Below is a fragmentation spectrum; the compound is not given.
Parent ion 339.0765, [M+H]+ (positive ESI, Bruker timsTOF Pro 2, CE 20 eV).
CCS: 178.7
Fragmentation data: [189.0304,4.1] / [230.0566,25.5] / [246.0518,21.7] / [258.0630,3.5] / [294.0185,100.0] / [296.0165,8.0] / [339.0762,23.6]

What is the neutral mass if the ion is [M+H]+? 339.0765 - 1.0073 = 338.0692 Da.
112 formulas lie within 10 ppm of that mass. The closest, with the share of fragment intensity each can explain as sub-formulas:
C19H12F2N2S +0.9 ppm, 95%
C11H8F2N8O3 +1.4 ppm, 95%
C14H10N8OS -1.8 ppm, 95%
C13H14N4O5S +2.2 ppm, 95%
C13H14N4O5S or C19H12F2N2S? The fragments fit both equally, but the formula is C13H14N4O5S (+2.2 ppm, RDBE 9).
Major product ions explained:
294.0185 C11H8N3O5S+, loss of dimethylamine or ethylamine (C2H7N)
230.0566 C11H8N3O3+, loss of C2H7NO2S
Substructure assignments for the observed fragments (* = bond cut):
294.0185 *S(=O)(=O)c1ccc2c(c1)oc(=O)n2Cc1nc(C)no1
230.0566 *c1ccc2c(c1)oc(=O)n2Cc1nc(C)no1
Identified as N,N-dimethyl-3-[(3-methyl-1,2,4-oxadiazol-5-yl)methyl]-2-oxo-2,3-dihydro-1,3-benzoxazole-6-sulfonamide (C13H14N4O5S); SMILES: Cc1noc(Cn2c(=O)oc3cc(S(=O)(=O)N(C)C)ccc32)n1
